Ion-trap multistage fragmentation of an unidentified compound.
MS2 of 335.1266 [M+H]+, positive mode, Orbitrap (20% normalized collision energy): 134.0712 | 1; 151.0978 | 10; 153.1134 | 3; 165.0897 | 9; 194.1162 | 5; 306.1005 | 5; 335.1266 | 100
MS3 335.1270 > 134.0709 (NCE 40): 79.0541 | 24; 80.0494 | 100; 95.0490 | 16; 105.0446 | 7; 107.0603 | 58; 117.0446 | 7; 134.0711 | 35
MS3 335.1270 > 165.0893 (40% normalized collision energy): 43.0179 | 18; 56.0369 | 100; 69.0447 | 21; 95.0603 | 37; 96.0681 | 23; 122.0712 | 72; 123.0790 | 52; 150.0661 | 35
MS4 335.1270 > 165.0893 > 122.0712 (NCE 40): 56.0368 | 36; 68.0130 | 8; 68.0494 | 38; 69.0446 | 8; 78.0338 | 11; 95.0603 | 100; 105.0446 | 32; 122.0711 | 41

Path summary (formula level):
C16H20ClN4O2+ -(C9H12ClNO2)-> C7H8N3+
{"formula": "C16H19ClN4O2", "smiles": "Cc1cc(Cl)ccc1OCC(=O)Nc1cn[nH]c1C1CCNC1"}
